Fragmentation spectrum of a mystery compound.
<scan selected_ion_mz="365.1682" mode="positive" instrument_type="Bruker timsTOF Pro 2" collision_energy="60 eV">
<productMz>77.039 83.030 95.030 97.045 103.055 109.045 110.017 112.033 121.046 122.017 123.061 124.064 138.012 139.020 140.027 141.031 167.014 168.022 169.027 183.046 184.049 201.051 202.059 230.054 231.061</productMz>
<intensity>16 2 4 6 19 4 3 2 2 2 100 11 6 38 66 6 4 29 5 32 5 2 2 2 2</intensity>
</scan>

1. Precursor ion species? [M+H]+
2. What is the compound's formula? C19H22F2N2O3
3. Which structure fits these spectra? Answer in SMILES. COc1ccc(F)c(C(=O)NCc2ccc(F)c(CN(C)C)c2)c1OC
4. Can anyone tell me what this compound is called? N-({3-[(dimethylamino)methyl]-4-fluorophenyl}methyl)-6-fluoro-2,3-dimethoxybenzamide
